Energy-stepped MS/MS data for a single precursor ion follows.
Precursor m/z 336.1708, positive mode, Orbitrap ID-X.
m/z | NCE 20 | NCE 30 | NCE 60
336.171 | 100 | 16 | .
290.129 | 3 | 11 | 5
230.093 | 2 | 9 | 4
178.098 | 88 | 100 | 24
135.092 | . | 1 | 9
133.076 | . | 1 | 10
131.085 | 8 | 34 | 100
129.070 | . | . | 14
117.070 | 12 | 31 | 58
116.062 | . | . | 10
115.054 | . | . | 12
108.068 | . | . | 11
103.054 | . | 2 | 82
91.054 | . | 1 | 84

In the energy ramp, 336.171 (C20H22N3O2+) starts as the base peak and 131.085 (C10H11+) ends as it.
Which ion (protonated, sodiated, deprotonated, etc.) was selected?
[M+H]+
Give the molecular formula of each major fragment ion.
290.129 C18H16N3O+; 178.098 C9H12N3O+; 133.076 C8H9N2+; 131.085 C10H11+; 129.070 C10H9+; 117.070 C9H9+; 116.062 C9H8+; 115.054 C9H7+
What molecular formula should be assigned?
C20H21N3O2
Top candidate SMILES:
C1CC(C(=O)Nc2cccc(N3CCNC3=O)c2)(c2ccccc2)C1
